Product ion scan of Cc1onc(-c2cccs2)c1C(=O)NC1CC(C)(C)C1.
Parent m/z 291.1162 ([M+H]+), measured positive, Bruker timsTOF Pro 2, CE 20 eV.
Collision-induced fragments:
strong (>30%): 150.001 [C7H4NOS+] 192.012 [C9H6NO2S+] 291.116 [C15H19N2O2S+]
medium (5-30%): 194.011 209.038 [C9H9N2O2S+]
weak (<5%): 83.086 [C6H11+] 191.028 [C9H7N2OS+]
CCS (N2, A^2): 167.4
